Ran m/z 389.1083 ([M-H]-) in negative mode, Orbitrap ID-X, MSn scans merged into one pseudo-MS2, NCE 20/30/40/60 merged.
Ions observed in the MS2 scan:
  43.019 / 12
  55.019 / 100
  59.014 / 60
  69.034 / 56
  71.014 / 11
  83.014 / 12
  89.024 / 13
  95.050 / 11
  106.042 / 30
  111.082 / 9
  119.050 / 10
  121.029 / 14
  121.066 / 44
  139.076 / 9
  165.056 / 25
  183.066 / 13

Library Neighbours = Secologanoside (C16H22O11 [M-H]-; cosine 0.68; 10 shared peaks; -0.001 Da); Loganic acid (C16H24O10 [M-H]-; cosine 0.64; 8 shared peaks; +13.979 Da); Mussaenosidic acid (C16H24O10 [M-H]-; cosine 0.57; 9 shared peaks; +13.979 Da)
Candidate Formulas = C13H26Cl2FN4O2P (+0.3 ppm), C15H24Cl2N6S (-1.1 ppm), C16H22O11 (-1.6 ppm), C12H25Cl2FN6OS (-4.1 ppm); 76 CHNOPSFCl formulas within 5 ppm
Formula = C16H22O11
Precursor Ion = C16H21O11-
Fragments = 183.066 C9H11O4-, 165.056 C9H9O3-, 121.066 C8H9O-, 121.029 C7H5O2-, 106.042 C7H6O-, 69.034 C4H5O-, 59.014 C2H3O2-, 55.019 C3H3O-
Class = Organic oxygen compounds > Organooxygen compounds
Smiles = CC1OC(=O)CC2C(C(=O)O)=COC(OC3OC(CO)C(O)C(O)C3O)C12
